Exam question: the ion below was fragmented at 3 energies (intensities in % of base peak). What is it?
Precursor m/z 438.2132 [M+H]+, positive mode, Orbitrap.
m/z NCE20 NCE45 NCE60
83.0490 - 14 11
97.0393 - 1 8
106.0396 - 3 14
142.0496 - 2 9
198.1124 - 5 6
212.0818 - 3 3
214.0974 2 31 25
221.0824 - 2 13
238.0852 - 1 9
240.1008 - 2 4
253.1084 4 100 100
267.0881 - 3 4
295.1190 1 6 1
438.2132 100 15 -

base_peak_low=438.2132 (C23H28N5O4+); base_peak_high=253.1084 (C14H13N4O+)
{"fragments": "253.1084 C14H13N4O+; 221.0824 C13H9N4+; 83.0490 C5H7O+", "formula": "C23H27N5O4", "class": "Organoheterocyclic compounds / Azoles", "smiles": "COc1ccc(-c2nc3cnccn3c2NCCC(=O)N2CCC3(CC2)OCCO3)cc1", "name": "1-{1,4-DIOXA-8-AZASPIRO[4.5]DECAN-8-YL}-3-{[2-(4-METHOXYPHENYL)IMIDAZO[1,2-A]PYRAZIN-3-YL]AMINO}PROPAN-1-ONE"}
